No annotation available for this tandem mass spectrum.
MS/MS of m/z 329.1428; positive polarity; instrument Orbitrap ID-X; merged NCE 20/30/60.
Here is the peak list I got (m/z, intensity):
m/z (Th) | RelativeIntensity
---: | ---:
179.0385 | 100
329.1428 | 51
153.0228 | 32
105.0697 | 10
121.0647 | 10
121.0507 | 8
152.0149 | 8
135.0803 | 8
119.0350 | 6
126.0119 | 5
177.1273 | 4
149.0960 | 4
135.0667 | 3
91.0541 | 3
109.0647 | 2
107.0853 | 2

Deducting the [M+H]+ adduct from the precursor gives 329.1428 - 1.0073 = 328.1355 Da.
Mass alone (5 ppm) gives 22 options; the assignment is C17H20N4OS, error -0.8 ppm, RDBE 10.
Annotated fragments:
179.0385 C7H7N4S+, loss of C10H14O
153.0228 C5H5N4S+, loss of C12H16O
121.0647 C8H9O+, loss of C9H12N4S
121.0507 C5H5N4+, loss of C12H16OS
105.0697 C8H9+, loss of C9H12N4OS
Rough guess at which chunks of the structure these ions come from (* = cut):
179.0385 *CCSc1ncnc2nc[nH]c12
153.0228 *Sc1ncnc2nc[nH]c12
121.0647 *COc1cc(C)ccc1*
121.0507 *c1ncnc2nc[nH]c12
Spectrum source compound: Cc1ccc(C(C)C)c(OCCSc2ncnc3nc[nH]c23)c1, C17H20N4OS.
